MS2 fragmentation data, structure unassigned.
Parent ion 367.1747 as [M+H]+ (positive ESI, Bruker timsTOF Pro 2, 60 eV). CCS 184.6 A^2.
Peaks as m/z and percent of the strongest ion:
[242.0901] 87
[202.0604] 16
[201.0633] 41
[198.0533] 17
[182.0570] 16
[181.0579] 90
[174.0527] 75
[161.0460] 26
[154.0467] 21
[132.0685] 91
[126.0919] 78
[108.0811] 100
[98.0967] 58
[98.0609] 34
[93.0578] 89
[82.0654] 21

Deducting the [M+H]+ adduct from the precursor gives 367.1747 - 1.0073 = 366.1674 Da.
70 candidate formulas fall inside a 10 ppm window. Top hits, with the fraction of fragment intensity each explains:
C13H27FN6OS2 +0.7 ppm, 100%
C18H21F3N4O +1.9 ppm, 98%
C14H23N8O2P -2.0 ppm, 98%
C16H18N10O +2.5 ppm, 98%
The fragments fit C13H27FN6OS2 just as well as C18H21F3N4O, but the true formula is C18H21F3N4O (+1.9 ppm, RDBE 9).
Main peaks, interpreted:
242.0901 C11H11F3N3+, loss of C7H11NO
126.0919 C7H12NO+, loss of C11H10F3N3
108.0811 C7H10N+, loss of C11H12F3N3O
98.0967 C6H12N+, loss of C12H10F3N3O
98.0609 C5H8NO+, loss of C13H14F3N3
82.0654 C5H8N+, loss of C13H14F3N3O
Suggested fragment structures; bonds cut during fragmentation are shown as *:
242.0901 *Nc1cc(C)nn1-c1cccc(C(F)(F)F)c1
126.0919 *C(=O)C1CCNC(C)C1
98.0967 *C1CCNC(C)C1
82.0654 *C1CCNC(*)C1
We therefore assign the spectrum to C(=O)(Nc1cc(C)nn1-c1cccc(C(F)(F)F)c1)C1CCNC(C)C1, a compound of formula C18H21F3N4O.
A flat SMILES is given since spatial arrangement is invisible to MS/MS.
